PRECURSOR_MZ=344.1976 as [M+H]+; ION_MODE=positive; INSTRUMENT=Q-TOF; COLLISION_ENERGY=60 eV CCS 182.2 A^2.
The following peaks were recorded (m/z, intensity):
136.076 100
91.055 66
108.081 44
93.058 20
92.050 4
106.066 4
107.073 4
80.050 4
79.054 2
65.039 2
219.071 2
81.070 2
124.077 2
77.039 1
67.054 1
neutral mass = 343.1896
candidate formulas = C19H25N3O3 (+2.1 ppm), C11H29N5O5S (+4.0 ppm), C19H25F4N (-5.8 ppm), C15H31ClFNO4 (-6.5 ppm), C12H22FN9O2 (+6.6 ppm); 40 CHNOPSFCl formulas within 10 ppm
formula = C19H25N3O3
fragments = 136.076 C8H10NO+, 108.081 C7H10N+, 107.073 C7H9N+, 106.066 C7H8N+, 93.058 C6H7N+, 92.050 C6H6N+, 91.055 C7H7+, 80.050 C5H6N+
smiles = COCCN(Cc1ccccc1)C(=O)NCc1c(C)cc(C)[nH]c1=O
